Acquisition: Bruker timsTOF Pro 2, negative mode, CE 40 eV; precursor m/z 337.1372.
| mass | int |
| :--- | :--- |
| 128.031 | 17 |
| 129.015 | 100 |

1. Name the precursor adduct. [M-H]-
2. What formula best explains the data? C17H20F2N2O3
3. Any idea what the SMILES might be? c1(F)cc(F)cc(OC2CCCC2NC(=O)C2CCCC(=O)N2)c1
4. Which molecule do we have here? (2R)-N-[(1RS,2SR)-2-(3,5-difluorophenoxy)cyclopentyl]-6-oxopiperidine-2-carboxamide
